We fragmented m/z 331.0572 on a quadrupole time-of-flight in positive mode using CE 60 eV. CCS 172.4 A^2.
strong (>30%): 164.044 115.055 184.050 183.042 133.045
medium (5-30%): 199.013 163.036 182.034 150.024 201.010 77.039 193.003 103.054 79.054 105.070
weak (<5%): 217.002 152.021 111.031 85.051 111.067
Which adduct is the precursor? [M+H]+
Neutral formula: C13H10ClF3N4O
Which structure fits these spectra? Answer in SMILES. O=C(Nc1nnc[nH]1)C1(c2cc(C(F)(F)F)ccc2Cl)CC1
